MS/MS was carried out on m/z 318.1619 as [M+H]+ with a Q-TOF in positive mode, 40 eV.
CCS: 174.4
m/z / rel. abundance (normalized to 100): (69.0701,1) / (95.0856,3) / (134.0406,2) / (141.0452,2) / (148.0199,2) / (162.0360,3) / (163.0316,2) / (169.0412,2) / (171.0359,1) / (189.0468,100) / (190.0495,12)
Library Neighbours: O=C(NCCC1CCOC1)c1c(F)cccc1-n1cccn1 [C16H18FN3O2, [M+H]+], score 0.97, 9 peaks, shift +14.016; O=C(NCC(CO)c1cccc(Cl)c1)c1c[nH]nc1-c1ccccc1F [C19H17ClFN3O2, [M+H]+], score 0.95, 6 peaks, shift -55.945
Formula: C17H20FN3O2
Smiles: CC1(C)CC(NC(=O)c2c(F)cccc2-n2cccn2)CCO1
